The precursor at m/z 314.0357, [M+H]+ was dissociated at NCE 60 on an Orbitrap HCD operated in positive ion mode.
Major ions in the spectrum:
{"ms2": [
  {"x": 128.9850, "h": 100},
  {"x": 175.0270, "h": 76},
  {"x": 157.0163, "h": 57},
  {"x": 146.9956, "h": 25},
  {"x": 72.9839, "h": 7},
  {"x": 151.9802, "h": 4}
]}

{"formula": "C12H12ClN3O3S", "smiles": "CCn1cc(Cl)c(C(=O)Nc2ccsc2C(=O)OC)n1"}
